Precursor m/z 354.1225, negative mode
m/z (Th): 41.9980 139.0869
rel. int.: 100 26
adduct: [M+Cl]-
formula: C16H21N3O4
fragments: 41.9980 CNO-
diagnostic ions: 41.9980 = cyanate
rdbe: 8
smiles: CCC(CC)C(=O)Nc1nonc1-c1ccc(OC)c(OC)c1
instrument: Orbitrap ID-X
collision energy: 60% (normalized)
